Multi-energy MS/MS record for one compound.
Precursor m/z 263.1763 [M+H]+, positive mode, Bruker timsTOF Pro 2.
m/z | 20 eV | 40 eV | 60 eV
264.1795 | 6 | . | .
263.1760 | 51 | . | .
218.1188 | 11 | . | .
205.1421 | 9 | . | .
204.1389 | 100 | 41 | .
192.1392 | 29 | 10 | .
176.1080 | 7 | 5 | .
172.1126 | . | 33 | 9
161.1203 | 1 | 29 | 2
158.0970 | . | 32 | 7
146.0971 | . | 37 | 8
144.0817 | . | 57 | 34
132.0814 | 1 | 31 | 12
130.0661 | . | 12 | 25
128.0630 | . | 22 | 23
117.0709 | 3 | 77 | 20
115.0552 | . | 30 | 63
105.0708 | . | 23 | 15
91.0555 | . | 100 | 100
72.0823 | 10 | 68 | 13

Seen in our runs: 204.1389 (C13H18NO+) tops the low-energy scan, 91.0555 (C7H7+) tops the high-energy scan.
formula: C15H22N2O2
smiles: CCN1CCOC(CNC(C)=O)C1c1ccccc1
